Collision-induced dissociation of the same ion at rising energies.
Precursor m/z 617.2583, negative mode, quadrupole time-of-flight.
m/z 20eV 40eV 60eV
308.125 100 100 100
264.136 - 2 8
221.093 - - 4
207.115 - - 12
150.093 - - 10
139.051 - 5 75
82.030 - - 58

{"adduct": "[2M-H]-", "formula": "C14H19N3O5", "smiles": "CCC1(C(=O)O)CCN(C(=O)c2cn(C)c(=O)n(C)c2=O)C1"}
